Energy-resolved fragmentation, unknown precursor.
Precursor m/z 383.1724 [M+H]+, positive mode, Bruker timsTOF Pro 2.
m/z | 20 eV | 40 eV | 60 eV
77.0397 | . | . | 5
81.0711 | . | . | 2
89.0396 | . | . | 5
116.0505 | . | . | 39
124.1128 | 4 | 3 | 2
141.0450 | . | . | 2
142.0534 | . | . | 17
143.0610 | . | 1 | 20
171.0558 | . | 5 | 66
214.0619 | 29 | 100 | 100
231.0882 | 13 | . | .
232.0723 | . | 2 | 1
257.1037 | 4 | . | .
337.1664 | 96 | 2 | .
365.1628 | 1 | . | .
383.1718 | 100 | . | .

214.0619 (C11H8N3O2+) becomes the base peak at high energy, while 383.1718 (C20H23N4O4+) holds that role at low energy.
Peak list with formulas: 337.1664 C19H21N4O2+; 231.0882 C11H11N4O2+; 214.0619 C11H8N3O2+; 171.0558 C10H7N2O+; 143.0610 C9H7N2+; 142.0534 C9H6N2+
Which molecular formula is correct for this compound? C20H22N4O4
2D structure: NC(=O)c1cc(C(=O)N2C(C(=O)O)CC3CCCCC32)nn1-c1ccccc1
